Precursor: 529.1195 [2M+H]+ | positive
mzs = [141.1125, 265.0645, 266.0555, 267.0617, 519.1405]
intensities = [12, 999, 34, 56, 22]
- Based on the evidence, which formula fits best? C12H12N2O3S
- Which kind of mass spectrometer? Bruker timsTOF Pro 2
- Which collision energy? 20 eV
- Collision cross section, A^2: 216.7
